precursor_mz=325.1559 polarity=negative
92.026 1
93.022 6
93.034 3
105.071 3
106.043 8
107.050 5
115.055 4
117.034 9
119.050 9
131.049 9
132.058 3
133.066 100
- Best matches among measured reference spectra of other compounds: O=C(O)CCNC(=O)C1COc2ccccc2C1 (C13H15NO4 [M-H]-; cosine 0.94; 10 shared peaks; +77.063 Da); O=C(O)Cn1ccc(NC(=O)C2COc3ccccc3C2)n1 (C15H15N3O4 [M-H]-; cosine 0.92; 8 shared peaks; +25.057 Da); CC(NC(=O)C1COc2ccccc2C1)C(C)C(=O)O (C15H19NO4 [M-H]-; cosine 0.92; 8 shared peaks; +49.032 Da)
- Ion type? [M-H]-
- Assigned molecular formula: C19H22N2O3
- Degree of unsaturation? 10
- Putative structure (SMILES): CCCOc1cc(CNC(=O)C2COc3ccccc3C2)ccn1
- Compound: N-[(2-propoxypyridin-4-yl)methyl]-3,4-dihydro-2H-1-benzopyran-3-carboxamide
- Instrument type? Bruker timsTOF Pro 2
- CE: 60 eV
- Collision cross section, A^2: 189.9
